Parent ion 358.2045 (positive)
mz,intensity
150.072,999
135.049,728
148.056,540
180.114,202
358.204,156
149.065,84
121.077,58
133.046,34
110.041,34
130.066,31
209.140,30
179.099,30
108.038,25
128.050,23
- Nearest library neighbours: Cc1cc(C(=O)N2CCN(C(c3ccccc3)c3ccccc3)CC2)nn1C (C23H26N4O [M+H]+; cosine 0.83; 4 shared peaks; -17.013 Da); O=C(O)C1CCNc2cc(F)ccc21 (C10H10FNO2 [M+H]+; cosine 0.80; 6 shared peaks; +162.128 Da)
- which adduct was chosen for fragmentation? [M+H]+
- Neutral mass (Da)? 357.1965
- Possible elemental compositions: C19H24FN5O (+2.1 ppm), C18H28FNO5 (+5.8 ppm), C19H29F2NOS (+9.6 ppm); 38 CHNOPSFCl formulas within 10 ppm
- Determine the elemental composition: C19H24FN5O
- Assign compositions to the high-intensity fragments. 150.072 C9H9FN+; 148.056 C9H7FN+; 135.049 C8H6FN+
- Which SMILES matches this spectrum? c1c(F)cncc1C(NCC1CC(=O)N(C)C1c1cnn(C)c1)C1CC1
- MS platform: Bruker timsTOF Pro 2
- Collision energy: 20/40/60 eV combined
- Collision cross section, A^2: 187.4
